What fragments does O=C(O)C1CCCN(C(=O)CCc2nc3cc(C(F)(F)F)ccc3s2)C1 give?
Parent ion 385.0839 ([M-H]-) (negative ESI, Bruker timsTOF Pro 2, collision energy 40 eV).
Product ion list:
128.0712(100), 201.9941(76), 191.0022(42), 341.0933(24), 228.0099(8), 273.0309(5), 181.9874(5), 256.0051(4), 230.0242(2)
